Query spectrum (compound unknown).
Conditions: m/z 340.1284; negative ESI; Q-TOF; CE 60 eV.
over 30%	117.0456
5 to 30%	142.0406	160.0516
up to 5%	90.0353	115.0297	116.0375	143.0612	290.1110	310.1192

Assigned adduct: [M-H]-. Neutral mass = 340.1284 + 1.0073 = 341.1357 Da.
Of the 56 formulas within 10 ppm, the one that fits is C16H18F3N3O2 (+1.7 ppm, RDBE 8).
My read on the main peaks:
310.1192 C15H15F3N3O-, loss of formaldehyde (CH2O)
160.0516 C8H6N3O-, loss of C8H11F3O
142.0406 C8H4N3-, loss of C8H13F3O2
117.0456 C7H5N2-, loss of C9H12F3NO2
116.0375 C7H4N2-, loss of C9H13F3NO2
Parts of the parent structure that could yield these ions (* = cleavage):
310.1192 *c1nc2cc(C(=O)NC3CCC(C(F)(F)F)CC3)ccc2[nH]1
160.0516 *NC(=O)c1ccc2[nH]c(*)nc2c1
117.0456 *c1ccc2[nH]c(*)nc2c1
116.0375 *c1ccc2[nH]c(*)nc2c1
Formula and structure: C16H18F3N3O2; O=C(NC1CCC(C(F)(F)F)CC1)c1ccc2[nH]c(CO)nc2c1
